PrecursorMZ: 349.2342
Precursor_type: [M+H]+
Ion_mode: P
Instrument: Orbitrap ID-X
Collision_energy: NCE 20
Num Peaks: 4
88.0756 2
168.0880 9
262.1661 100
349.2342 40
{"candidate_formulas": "C17H28N6O2 (-1.3 ppm), C19H31F3O2 (-2.0 ppm), C16H32N2O6 (+2.5 ppm), C14H29FN6O3 (-4.6 ppm), C25H29F (+4.6 ppm); 11 CHNOPSFCl formulas within 5 ppm", "formula": "C17H28N6O2", "groups": "tertiary amine, urea, morpholine", "smiles": "O=C(NCC1(N2CCOCC2)CCCCC1)N1CCn2cnnc2C1"}
